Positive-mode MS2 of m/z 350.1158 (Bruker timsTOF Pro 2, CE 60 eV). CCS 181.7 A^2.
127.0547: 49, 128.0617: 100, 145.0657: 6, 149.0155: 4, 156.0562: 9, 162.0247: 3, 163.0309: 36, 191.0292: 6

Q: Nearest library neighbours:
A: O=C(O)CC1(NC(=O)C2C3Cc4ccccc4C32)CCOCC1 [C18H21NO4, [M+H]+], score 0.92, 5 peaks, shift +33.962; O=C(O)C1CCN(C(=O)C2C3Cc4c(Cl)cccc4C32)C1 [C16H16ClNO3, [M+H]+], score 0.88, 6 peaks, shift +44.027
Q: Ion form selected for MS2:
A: [M+H]+
Q: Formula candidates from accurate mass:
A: C11H26Cl2N3O3P (-1.0 ppm), C18H20ClNO4 (+1.3 ppm), C24H15NO2 (-5.0 ppm), C16H17ClFN5O (-5.9 ppm), C10H21F2N3O6S (-9.7 ppm); 83 CHNOPSFCl formulas within 10 ppm
Q: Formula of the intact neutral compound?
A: C18H20ClNO4
Q: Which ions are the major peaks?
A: 163.0309 C10H8Cl+; 128.0617 C10H8+; 127.0547 C10H7+
Q: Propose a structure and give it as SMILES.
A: C1COCCC1N(CC(=O)O)C(=O)C1C2Cc3c(Cl)cccc3C21
